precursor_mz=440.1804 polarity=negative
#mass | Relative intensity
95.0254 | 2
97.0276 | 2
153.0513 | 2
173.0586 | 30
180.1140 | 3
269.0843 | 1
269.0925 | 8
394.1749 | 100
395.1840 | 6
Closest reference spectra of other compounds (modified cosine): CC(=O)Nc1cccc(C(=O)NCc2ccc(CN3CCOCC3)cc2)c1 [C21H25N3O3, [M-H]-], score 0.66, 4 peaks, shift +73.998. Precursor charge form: [M+HCOO]-. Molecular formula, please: C20H24F3N3O2. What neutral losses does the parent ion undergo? CH2O2 (formic acid from the adduct) to 394.1749. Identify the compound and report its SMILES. CC(Cc1nc(CC(=O)NC2CCCCC2)no1)c1cccc(C(F)(F)F)c1. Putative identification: N-cyclohexyl-2-(5-{2-[3-(trifluoromethyl)phenyl]propyl}-1,2,4-oxadiazol-3-yl)acetamide. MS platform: Bruker timsTOF Pro 2. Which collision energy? 20/40/60 eV combined. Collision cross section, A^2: 205.2.
